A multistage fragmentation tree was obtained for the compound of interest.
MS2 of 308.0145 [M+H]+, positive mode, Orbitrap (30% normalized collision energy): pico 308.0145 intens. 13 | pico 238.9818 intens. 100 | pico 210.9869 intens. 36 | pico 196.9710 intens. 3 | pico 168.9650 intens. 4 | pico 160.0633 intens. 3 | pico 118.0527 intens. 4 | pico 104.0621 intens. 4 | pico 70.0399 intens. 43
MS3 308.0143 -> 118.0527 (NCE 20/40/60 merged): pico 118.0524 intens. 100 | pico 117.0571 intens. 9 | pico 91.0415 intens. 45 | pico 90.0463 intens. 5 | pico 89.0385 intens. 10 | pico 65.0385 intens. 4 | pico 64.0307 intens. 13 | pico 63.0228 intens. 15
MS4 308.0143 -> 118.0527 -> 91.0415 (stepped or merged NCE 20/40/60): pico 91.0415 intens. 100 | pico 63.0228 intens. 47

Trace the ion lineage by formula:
C11H11BrN5O+ -(C4H5BrN3O)-> C7H6N2+ -(CHN)-> C6H5N+
Give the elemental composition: C11H10BrN5O
Which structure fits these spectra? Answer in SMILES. O=C(Cn1cncn1)NN=Cc1cccc(Br)c1
